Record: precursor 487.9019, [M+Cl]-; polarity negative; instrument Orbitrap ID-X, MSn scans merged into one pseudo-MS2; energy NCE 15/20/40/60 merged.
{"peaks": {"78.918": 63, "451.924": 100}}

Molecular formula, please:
C16H13Br2N3O3
Enter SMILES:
COc1cc2ncnc(Nc3cc(Br)c(O)c(Br)c3)c2cc1OC
Compound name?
WHI-P97
